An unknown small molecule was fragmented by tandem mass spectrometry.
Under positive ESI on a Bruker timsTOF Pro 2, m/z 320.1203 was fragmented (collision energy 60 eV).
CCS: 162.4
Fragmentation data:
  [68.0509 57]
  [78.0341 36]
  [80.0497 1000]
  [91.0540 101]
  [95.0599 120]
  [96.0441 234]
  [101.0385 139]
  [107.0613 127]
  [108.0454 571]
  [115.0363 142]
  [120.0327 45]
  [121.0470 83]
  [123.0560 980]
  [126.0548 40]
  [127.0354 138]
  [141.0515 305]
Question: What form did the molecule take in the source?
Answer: [M+H]+
Question: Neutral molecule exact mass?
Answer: 319.1132
Question: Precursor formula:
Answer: C16H16F2N3O2+
Question: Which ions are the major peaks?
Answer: 141.0515 C8H7F2+; 115.0363 C6H5F2+; 101.0385 C8H5+; 96.0441 C5H6NO+; 80.0497 C5H6N+
Question: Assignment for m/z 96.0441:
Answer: C5H6NO+
Question: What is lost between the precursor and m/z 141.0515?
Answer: C8H9N3O2
Question: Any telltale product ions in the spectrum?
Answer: 91.0540 = benzyl/tropylium
Question: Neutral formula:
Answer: C16H15F2N3O2
Question: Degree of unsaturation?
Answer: 10
Question: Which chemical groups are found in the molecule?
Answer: amide; benzene ring; pyrimidine; aryl fluoride
Question: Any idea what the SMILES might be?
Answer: c1(CCC(=O)N2CCc3nc[nH]c(=O)c3C2)cccc(F)c1F
